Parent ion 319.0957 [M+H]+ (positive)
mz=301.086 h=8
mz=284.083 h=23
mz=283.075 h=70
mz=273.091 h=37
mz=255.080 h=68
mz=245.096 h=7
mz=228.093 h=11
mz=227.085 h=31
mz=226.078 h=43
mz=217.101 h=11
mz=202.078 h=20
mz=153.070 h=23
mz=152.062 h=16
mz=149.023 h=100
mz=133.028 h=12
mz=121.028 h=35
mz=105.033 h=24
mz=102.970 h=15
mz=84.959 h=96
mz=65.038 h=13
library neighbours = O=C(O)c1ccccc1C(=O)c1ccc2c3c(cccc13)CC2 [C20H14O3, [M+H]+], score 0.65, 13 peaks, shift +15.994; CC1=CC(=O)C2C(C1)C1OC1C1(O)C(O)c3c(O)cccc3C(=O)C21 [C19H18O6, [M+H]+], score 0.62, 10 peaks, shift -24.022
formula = C20H14O4
fragments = 283.075 C20H11O2+, 273.091 C19H13O2+, 255.080 C19H11O+, 227.085 C18H11+, 226.078 C18H10+, 149.023 C8H5O3+, 121.028 C7H5O2+, 105.033 C7H5O+
diagnostic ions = 105.033 = benzoyl
class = Benzophenones
name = Fendizoic acid
smiles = O=C(O)c1ccccc1C(=O)c1ccc(O)c(-c2ccccc2)c1
instrument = Orbitrap ID-X
collision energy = 60% (normalized)
